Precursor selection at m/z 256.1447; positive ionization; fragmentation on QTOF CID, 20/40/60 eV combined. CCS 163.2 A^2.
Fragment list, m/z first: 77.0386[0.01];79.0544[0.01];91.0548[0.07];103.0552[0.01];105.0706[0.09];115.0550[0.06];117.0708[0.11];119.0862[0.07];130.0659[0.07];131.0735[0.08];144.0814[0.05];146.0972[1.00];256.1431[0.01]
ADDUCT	[M+H]+
FORMULA	C15H17N3O
SMILES	n1nc(C2CC2)oc1CN1CCc2ccccc2C1
NAME	2-[(5-cyclopropyl-1,3,4-oxadiazol-2-yl)methyl]-1,2,3,4-tetrahydroisoquinoline
